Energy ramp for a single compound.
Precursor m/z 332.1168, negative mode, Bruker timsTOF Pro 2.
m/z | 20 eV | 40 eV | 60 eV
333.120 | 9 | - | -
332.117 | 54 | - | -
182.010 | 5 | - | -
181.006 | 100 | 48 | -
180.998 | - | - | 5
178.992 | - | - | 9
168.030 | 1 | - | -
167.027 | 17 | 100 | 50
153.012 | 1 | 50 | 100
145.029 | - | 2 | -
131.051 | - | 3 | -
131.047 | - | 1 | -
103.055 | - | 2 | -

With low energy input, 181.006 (C9H6ClO2-) is the prominent product ion; with high energy input, 153.012 (C8H6ClO-) is.
ADDUCT: [M-H]-
FRAGMENTS: 181.006 C9H6ClO2-, 167.027 C9H8ClO-, 153.012 C8H6ClO-
FORMULA: C17H20ClN3O2
SMILES: CC(C)Cn1cc(NC(=O)C2COc3ccc(Cl)cc3C2)cn1
